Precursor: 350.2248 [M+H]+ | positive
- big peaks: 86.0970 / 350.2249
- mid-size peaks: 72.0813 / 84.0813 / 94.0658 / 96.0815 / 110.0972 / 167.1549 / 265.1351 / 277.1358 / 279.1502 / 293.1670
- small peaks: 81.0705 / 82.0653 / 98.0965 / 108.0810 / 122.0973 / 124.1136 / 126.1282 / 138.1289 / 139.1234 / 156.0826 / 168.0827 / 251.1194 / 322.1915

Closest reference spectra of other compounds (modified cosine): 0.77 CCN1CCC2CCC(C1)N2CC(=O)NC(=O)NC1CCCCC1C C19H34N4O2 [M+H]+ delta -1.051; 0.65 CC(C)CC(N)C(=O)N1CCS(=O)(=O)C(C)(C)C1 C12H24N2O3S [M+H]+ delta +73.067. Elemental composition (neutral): C19H28FN3O2. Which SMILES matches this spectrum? CCN1CCC2CCC(C1)N2CC(=O)NCCOc1cccc(F)c1. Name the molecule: 2-{3-ethyl-3,9-diazabicyclo[4.2.1]nonan-9-yl}-N-[2-(3-fluorophenoxy)ethyl]acetamide. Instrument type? Bruker timsTOF Pro 2. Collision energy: 40 eV. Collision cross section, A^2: 181.5.
